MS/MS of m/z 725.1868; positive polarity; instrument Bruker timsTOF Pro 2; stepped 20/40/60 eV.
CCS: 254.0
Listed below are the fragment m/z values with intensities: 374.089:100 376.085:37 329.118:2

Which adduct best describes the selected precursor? [2M+Na]+. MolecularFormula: C16H18ClN3O4.
